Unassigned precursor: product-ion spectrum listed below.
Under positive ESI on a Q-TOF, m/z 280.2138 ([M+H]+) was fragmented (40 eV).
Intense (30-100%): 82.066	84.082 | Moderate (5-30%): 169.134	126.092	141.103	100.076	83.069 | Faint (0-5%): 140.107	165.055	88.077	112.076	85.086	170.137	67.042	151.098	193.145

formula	C14H25N5O
smiles	CCCn1ncnc1CN1CCC(N2CCOCC2)C1
